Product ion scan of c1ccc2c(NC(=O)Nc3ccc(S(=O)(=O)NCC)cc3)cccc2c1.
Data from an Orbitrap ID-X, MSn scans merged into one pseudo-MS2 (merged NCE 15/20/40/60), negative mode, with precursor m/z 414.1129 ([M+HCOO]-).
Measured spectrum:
{"mzs": [63.962,91.043,92.051,107.005,107.038,155.005,199.054,225.034], "intensities": [16,76,37,55,63,34,100,18], "ann": ["O2S-","C6H5N-","C6H6N-","C2H5NO2S-","","C6H5NO2S-","C8H11N2O2S-","C9H9N2O3S-"]}
